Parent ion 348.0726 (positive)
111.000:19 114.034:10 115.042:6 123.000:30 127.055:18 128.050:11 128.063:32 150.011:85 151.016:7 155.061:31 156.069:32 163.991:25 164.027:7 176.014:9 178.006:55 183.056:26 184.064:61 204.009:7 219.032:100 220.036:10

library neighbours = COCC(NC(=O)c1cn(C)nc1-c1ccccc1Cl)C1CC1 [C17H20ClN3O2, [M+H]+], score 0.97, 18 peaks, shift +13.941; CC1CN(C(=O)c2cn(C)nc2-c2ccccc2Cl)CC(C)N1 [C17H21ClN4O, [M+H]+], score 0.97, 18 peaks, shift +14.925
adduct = [M+H]+
formula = C14H13ClF3N3O2
fragments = 219.032 C11H8ClN2O+, 183.056 C11H7N2O+
rdbe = 8
name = 3-(2-chlorophenyl)-1-methyl-N-(1,1,1-trifluoro-3-hydroxypropan-2-yl)-1H-pyrazole-4-carboxamide
smiles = Cn1cc(C(=O)NC(CO)C(F)(F)F)c(-c2ccccc2Cl)n1
instrument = Bruker timsTOF Pro 2
collision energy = 60 eV
ccs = 166.7
